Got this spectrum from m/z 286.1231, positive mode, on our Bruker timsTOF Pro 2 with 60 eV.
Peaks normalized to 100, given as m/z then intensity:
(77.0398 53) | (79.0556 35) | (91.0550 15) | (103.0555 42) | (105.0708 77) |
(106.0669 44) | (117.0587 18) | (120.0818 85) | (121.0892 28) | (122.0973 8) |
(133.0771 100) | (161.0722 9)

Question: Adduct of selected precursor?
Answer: [M+H]+
Question: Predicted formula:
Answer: C12H19N3O3S
Question: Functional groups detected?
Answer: amide, sulfonamide, benzene ring
Question: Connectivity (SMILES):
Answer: Cc1cccc(C)c1NC(=O)CNS(=O)(=O)N(C)C
